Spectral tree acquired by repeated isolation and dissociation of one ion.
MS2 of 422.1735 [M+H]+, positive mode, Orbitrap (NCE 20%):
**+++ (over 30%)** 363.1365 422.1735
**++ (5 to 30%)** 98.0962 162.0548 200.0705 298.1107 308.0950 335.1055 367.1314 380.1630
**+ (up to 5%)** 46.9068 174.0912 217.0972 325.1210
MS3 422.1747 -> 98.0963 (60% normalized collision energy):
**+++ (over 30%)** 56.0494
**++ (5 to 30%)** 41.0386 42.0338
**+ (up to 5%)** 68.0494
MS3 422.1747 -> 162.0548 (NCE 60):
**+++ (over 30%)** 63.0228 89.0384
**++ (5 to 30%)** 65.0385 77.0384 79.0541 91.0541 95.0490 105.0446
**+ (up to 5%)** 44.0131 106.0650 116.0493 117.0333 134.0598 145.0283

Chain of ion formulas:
C20H28N3O5S+ -(C14H16N2O5S)-> C6H12N+
formula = C20H27N3O5S
name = N-(3-ETHYL-4-{4-METHOXY-3-[(4-METHYLPIPERIDIN-1-YL)SULFONYL]PHENYL}-1,2-OXAZOL-5-YL)ACETAMIDE
smiles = CCc1noc(NC(C)=O)c1-c1ccc(OC)c(S(=O)(=O)N2CCC(C)CC2)c1
